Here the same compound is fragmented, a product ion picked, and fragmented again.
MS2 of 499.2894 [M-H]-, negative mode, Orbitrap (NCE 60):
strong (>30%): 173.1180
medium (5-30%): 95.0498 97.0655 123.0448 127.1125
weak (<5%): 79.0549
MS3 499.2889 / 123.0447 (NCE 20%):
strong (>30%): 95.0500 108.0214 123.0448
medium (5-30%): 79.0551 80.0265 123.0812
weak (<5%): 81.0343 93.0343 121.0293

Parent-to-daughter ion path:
C26H43O9-, minus C19H36O7 gives C7H7O2-
Formula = C26H44O9
Class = Fatty acids and conjugates
Np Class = Polyketides > Linear polyketides > Open-chain polyketides
Smiles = CC(=CC(=O)OCCCCCCCCC(=O)O)CC1OCC(CC2OC2C(C)C(C)O)C(O)C1O
Name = Mupirocin
Reported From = Pseudomonas fluorescens
